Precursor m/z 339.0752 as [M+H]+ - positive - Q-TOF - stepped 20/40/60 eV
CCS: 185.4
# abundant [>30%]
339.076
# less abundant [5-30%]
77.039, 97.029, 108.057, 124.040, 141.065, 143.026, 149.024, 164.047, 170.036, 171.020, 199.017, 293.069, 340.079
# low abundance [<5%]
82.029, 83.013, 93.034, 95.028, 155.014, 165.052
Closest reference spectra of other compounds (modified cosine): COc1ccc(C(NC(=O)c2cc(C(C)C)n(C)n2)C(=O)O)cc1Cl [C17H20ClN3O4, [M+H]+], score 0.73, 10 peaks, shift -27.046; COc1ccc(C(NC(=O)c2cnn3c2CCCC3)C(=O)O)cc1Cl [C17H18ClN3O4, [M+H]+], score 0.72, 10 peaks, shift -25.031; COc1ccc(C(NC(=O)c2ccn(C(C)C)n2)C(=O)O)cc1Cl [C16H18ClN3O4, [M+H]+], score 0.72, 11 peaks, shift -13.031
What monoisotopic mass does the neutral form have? 338.0669
Formula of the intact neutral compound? C15H15ClN2O5
Annotate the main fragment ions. 199.017 C9H8ClO3+; 171.020 C8H8ClO2+; 170.036 C8H9ClNO+; 149.024 C8H5O3+; 143.026 C7H8ClO+; 141.065 C6H9N2O2+; 124.040 C6H6NO2+; 77.039 C6H5+
Which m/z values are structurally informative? 77.039 = phenyl
Compound: 2-(3-chloro-4-methoxyphenyl)-2-[(3,5-dimethyl-1,2-oxazol-4-yl)formamido]acetic acid
Structure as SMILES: COc1ccc(C(NC(=O)c2c(C)noc2C)C(=O)O)cc1Cl
